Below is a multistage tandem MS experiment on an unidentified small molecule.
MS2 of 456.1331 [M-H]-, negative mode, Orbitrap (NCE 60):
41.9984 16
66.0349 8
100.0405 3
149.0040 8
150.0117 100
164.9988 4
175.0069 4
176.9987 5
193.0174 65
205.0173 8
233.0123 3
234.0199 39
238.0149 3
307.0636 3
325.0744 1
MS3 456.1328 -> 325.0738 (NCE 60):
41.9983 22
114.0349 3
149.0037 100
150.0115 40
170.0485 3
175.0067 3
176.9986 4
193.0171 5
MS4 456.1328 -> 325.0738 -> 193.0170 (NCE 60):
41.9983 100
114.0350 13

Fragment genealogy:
C23H23ClN3O5- -(C5H9NO3)-> C18H14ClN2O2- -(C9H8O)-> C9H6ClN2O-
Question: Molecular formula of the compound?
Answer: C23H24ClN3O5
Question: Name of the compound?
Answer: Ingliforib
Question: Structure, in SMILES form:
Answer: C(=O)(NC(Cc1ccccc1)C(O)C(=O)N1CC(O)C(O)C1)c1cc2cc(Cl)ccc2[nH]1
